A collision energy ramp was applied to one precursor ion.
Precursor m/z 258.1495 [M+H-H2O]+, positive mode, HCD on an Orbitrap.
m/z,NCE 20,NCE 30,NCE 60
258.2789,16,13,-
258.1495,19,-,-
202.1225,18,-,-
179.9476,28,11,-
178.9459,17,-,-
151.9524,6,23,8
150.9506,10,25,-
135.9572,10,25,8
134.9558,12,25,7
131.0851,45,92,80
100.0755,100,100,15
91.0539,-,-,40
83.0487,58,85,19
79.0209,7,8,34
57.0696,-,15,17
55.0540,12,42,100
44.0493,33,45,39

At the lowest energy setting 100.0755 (C5H10NO+) is the base peak; at the highest, 55.0540 (C4H7+) is.
FORMULA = C16H21NO3
SMILES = CC(NC(=O)C1CCc2ccccc2C1)C(C)C(=O)O
NAME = 2-methyl-3-[(1,2,3,4-tetrahydronaphthalen-2-yl)formamido]butanoic acid
